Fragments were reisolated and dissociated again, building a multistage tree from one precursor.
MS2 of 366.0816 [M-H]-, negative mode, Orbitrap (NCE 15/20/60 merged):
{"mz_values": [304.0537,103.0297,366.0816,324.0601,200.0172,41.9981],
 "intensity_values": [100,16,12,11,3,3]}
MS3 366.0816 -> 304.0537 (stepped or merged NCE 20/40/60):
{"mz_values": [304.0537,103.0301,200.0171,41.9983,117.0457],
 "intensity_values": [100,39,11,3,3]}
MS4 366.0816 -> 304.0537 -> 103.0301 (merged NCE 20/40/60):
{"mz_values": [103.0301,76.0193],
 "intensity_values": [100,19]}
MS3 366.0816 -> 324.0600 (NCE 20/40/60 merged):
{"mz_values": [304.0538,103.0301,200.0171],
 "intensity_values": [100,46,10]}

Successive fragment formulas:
C18H13FN5OS- -(CH3FN2)-> C17H10N3OS- -(C11H7NOS)-> C6H3N2-
C18H13FN5OS- -(CH2N2)-> C17H11FN3OS-
Identify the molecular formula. C18H14FN5OS
What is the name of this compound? Atabecestat
Q: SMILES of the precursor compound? CC1(c2cc(NC(=O)c3ccc(C#N)cn3)ccc2F)C=CSC(N)=N1
